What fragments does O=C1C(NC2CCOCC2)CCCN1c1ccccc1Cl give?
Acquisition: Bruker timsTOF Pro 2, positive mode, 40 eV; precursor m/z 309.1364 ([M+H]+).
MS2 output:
dominant (30-100%) | 154.1231 [C9H16NO+] 180.0581 [C10H11ClN+]
intermediate (5-30%) | 67.0543 [C5H7+] 70.0653 [C4H8N+] 82.0653 [C5H8N+] 110.0968 [C7H12N+] 138.0112 [C7H5ClN+] 178.0422 [C10H9ClN+] 207.0687 [C11H12ClN2+] 209.0739 237.0796 [C12H14ClN2O+]
minor (0-5%) | 85.0646 [C5H9O+] 130.0648 [C9H8N+] 145.0889 [C10H11N+] 192.0587 [C11H11ClN+] 193.0643
Collision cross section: 173.3
